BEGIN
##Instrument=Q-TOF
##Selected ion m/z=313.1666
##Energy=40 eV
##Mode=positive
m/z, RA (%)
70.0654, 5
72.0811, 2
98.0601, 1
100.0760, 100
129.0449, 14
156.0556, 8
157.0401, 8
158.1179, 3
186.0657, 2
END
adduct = [M+H]+
formula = C17H20N4O2
smiles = O=C(c1nccc2cccnc12)N1CC(CN2CCOCC2)C1
